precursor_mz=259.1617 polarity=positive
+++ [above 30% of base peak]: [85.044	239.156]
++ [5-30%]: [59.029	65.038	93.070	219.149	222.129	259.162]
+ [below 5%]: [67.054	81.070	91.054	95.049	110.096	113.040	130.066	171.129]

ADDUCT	[M+H]+
FORMULA	C13H20F2N2O
SMILES	CC(F)(F)C1(C(=O)N2CC3CCCC3(N)C2)CC1
INSTRUMENT	Orbitrap ID-X
COLLISION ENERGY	merged NCE 15/20/30/60
